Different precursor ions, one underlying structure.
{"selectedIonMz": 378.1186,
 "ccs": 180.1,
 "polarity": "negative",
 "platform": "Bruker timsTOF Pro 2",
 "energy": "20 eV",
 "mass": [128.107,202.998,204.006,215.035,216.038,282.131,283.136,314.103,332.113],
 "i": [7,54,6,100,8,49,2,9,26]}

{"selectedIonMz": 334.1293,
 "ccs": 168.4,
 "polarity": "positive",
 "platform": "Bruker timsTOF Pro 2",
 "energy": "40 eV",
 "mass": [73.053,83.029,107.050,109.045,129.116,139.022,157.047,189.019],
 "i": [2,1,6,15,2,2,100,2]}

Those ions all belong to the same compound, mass 333.1204 from 378.1186 as [M+HCOO]-, 333.1220 from 334.1293 as [M+H]+.
Which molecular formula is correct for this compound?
C15H21F2NO3S
Major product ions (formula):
from the [M+HCOO]- precursor, 332.113 C15H20F2NO3S-; 314.103 C15H18F2NO2S-; 215.035 C10H9F2OS-; 202.998 C8H5F2O2S-; 128.107 C7H14NO-
Candidate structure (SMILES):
CC(C(=O)NC(C)(C)C)S(=O)Cc1cccc(OC(F)F)c1
